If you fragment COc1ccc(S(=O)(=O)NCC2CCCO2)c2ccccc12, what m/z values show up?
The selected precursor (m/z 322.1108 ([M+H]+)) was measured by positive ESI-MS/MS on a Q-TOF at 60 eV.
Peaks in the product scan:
Strong, > 30 %: m/z 127.0546; 114.0470; 142.0421; 145.0652
Medium, 5–30 %: m/z 130.0420; 157.0655; 173.0604; 91.0546; 102.0465; 117.0697; 77.0387
Weak, ≤ 5 %: m/z 101.0394; 119.0503; 84.0811; 126.0466; 88.0312; 113.0392
